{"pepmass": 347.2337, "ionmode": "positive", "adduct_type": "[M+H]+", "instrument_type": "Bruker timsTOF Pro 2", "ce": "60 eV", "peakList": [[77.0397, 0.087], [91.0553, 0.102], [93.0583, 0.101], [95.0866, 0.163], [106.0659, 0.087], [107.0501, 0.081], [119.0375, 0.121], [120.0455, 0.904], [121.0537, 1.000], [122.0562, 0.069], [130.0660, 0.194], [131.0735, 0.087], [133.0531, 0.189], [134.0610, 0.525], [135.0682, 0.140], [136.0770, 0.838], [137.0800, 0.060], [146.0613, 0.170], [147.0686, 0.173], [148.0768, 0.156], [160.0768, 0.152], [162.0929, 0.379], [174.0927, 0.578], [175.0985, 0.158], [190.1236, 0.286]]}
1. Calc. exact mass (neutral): 346.2256
2. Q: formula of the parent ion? C20H31N2O3+
3. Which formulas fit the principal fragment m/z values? 136.0770 C8H10NO+, 121.0537 C7H7NO+, 120.0455 C7H6NO+
4. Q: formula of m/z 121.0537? C7H7NO+
5. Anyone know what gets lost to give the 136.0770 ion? C12H21NO2
6. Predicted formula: C20H30N2O3
7. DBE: 7
8. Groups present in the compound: amide; methoxy; aniline nitrogen; benzene ring; piperidine
9. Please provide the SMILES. CCC1CC(C(=O)NC2CCN(c3ccccc3OC)CC2)CCO1
